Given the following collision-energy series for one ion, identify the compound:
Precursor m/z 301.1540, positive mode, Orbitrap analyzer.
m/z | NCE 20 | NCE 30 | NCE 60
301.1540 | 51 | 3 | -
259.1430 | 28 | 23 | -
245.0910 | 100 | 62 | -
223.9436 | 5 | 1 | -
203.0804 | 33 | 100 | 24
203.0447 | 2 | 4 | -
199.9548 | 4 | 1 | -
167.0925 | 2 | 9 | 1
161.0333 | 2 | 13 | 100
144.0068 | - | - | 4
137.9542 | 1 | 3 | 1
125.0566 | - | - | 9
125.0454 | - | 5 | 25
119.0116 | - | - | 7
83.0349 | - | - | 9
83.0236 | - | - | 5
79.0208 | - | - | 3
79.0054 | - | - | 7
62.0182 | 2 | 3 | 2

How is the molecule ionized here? [M+H]+
Can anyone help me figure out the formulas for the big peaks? 259.1430 C10H20ClN6+, 245.0910 C8H14ClN6O+, 203.0804 C6H12ClN6+
Formula: C12H21ClN6O
Tentative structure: CCCCN(NC(C)=O)c1nc(Cl)nc(NC(C)C)n1
Known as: Acetic acid N'-butyl-N'-(4-chloro-6-isopropylamino-[1,3,5]triazin-2-yl)-hydrazide
